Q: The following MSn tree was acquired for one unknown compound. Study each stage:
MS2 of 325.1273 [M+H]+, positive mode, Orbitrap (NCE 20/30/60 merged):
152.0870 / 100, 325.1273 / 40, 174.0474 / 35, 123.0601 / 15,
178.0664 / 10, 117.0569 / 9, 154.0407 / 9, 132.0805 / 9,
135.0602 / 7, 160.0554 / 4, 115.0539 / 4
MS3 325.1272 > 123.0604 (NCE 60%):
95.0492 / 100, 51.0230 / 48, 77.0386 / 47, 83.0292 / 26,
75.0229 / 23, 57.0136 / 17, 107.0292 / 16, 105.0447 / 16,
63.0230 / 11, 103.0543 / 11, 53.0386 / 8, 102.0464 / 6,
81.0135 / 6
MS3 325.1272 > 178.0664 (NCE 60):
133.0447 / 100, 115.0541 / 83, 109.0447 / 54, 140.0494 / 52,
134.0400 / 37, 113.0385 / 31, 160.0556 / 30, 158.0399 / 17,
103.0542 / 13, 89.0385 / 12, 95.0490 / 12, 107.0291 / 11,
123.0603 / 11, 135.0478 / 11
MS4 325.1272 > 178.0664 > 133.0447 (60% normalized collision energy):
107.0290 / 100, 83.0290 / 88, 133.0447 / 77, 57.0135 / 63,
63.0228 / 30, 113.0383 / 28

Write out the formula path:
C15H16F3N4O+ -(C7H8F2N4O)-> C8H8F+
C15H16F3N4O+ -(C5H7F2N3)-> C10H9FNO+ -(CH3NO)-> C9H6F+
- What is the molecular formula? C15H15F3N4O
- Output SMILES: O=C(Nc1ccn(CC(F)F)n1)N1CCc2cc(F)ccc2C1
